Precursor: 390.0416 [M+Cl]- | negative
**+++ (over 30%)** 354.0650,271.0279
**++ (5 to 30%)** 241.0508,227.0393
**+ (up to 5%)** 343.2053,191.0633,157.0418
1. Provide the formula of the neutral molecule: C18H14ClN3O3
2. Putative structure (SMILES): Cc1cc(C(=O)Nc2ccccc2NC(=O)c2ccc(Cl)cc2)on1
3. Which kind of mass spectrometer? Bruker timsTOF Pro 2
4. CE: 20/40/60 eV combined
5. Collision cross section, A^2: 190.9
